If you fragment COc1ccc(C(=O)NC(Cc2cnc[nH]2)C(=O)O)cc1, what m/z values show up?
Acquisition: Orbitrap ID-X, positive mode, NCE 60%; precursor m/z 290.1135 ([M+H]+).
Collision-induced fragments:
m/e | RelativeIntensity
:-: | :-:
77.038 | 4
79.054 | 3
92.025 | 5
95.049 | 15
105.044 | 6
110.071 | 8
125.059 | 12
135.044 | 100
